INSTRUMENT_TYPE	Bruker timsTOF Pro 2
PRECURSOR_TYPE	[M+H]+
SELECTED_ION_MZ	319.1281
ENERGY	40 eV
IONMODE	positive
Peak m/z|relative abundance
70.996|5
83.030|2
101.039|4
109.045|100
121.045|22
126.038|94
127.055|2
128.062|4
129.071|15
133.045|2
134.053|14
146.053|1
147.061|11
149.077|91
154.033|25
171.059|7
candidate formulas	C17H19FN2OS (+1.9 ppm), C16H21ClF2O2 (+3.2 ppm), C7H17F3N8OS (+3.2 ppm), C19H20ClFO (+6.8 ppm), C8H18F3N6O2P (+8.6 ppm); 54 CHNOPSFCl formulas within 10 ppm
formula	C17H19FN2OS
fragments	154.033 C7H8NOS+, 149.077 C10H10F+, 134.053 C9H7F+, 121.045 C8H6F+, 109.045 C7H6F+
smiles	CCc1nc(CC(=O)NC2(c3ccccc3F)CCC2)cs1
